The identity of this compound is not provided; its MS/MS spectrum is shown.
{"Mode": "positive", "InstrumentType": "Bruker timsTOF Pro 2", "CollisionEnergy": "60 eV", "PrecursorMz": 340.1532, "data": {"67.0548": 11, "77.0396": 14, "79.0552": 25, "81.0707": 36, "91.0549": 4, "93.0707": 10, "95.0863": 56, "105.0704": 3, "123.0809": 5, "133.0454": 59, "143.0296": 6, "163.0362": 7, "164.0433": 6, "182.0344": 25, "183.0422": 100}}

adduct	[M+H]+
fragments	183.0422 C10H6F3+, 182.0344 C10H5F3+, 95.0863 C7H11+, 81.0707 C6H9+, 67.0548 C5H7+
formula	C18H20F3NO2
groups	amide, alcohol, benzene ring, trifluoromethyl, alkyne
smiles	O=C(CC1CCCCC1O)NCC#Cc1ccc(C(F)(F)F)cc1
